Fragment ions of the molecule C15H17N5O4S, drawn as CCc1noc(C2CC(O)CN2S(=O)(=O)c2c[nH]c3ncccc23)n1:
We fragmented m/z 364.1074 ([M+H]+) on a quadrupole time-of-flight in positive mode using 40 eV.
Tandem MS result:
+++ >30%	86.0602 [C4H8NO+] / 133.0403 [C7H5N2O+] / 181.0075 [C7H5N2O2S+]
++ 5-30%	68.0500 [C4H6N+] / 117.0456 [C7H5N2+] / 118.0529 [C7H6N2+]
+ <5%	183.0036
Collision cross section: 181.9
